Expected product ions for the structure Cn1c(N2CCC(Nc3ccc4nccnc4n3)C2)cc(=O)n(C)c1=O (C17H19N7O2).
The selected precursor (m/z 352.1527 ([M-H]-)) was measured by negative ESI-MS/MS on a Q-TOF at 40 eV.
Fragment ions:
97.040 6
144.057 100
145.054 25
154.062 14
185.083 52
